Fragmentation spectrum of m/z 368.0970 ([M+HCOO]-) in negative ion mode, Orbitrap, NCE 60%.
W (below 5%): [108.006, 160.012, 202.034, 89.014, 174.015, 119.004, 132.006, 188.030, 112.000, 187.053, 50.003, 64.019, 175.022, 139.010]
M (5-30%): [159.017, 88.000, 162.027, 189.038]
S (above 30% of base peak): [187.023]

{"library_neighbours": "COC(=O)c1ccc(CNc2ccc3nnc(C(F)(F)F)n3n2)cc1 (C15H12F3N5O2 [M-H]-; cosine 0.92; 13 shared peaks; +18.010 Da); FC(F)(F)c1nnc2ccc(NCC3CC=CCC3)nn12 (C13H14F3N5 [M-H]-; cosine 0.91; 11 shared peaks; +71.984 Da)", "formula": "C14H12F3N5O", "groups": "alcohol, benzene ring, trifluoromethyl", "smiles": "OC(CNc1ccc2nnc(C(F)(F)F)n2n1)c1ccccc1"}
